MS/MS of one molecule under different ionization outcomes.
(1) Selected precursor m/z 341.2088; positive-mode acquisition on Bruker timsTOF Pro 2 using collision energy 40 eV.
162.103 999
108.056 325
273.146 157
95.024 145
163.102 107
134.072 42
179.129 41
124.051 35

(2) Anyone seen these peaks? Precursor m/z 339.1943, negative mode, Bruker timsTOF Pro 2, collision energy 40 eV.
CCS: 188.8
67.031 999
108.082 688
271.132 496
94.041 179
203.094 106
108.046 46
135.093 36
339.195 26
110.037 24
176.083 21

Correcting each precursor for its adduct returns 340.2015 from 341.2088 as [M+H]+; 340.2016 from 339.1943 as [M-H]-.
Question: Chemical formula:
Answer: C18H24N6O
Question: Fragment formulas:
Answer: from the [M-H]- precursor, 271.132 C13H15N6O-, 203.094 C10H11N4O-, 108.046 C6H6NO-, 94.041 C4H4N3-, 67.031 C3H3N2-
Question: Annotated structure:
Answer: O=C(NCC1CCCN1c1cccnn1)c1ccnn1C1CCCC1
